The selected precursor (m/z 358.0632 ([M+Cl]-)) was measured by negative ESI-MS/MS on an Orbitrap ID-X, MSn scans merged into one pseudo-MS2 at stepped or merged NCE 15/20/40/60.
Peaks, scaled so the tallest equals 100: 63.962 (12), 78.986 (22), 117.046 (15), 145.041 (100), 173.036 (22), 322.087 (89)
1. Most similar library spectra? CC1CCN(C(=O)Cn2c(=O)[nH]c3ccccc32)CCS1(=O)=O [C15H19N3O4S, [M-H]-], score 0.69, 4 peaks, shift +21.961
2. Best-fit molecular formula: C14H17N3O4S
3. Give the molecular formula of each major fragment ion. 322.087 C14H16N3O4S-; 173.036 C9H5N2O2-; 145.041 C8H5N2O-
4. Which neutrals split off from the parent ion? ClH (hydrogen chloride) to 322.087
5. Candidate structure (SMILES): O=S(C)(=O)C1CCN(C(=O)Cn2c(=O)[nH]c3ccccc32)C1
